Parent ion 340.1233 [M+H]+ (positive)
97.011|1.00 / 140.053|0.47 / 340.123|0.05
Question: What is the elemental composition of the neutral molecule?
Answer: C17H17N5OS
Question: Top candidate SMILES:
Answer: CN(Cc1ccsc1)Cc1nnc2n(C)c(=O)c3ccccc3n12
Question: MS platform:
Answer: Bruker timsTOF Pro 2
Question: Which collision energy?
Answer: stepped 20/40/60 eV
Question: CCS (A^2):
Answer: 167.2
